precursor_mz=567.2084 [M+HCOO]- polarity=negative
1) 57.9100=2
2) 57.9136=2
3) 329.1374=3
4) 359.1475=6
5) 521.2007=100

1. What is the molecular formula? C26H34O11
2. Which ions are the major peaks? 521.2007 C26H33O11-
3. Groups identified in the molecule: phenol; alcohol; methoxy; glycoside; benzene ring
4. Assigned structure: COc1cc(C2c3cc(O)c(OC)cc3CC(CO)C2COC2OC(CO)C(O)C(O)C2O)ccc1O
5. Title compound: Isolariciresinol 9'-O-glucoside
6. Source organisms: Sedum sarmentosum, Eucalyptus globulus, Myrsine seguinii and 1 more
7. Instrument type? Orbitrap ID-X
8. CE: NCE 15%
